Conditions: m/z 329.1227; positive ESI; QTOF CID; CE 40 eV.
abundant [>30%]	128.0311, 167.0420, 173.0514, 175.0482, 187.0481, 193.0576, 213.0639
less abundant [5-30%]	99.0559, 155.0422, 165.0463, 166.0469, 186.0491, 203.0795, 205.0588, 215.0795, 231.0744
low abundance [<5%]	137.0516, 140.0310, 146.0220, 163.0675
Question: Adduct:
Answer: [M+H]+
Question: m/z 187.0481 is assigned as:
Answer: C8H6F3N2+
Question: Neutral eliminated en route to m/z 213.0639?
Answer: C4H8N2O2
Question: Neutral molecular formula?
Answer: C14H15F3N4O2
Question: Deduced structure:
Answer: Cn1cc(OC2CN(c3ncccc3C(F)(F)F)CC2O)cn1
Question: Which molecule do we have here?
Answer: (3R,4R)-4-[(1-methyl-1H-pyrazol-4-yl)oxy]-1-[3-(trifluoromethyl)pyridin-2-yl]pyrrolidin-3-ol
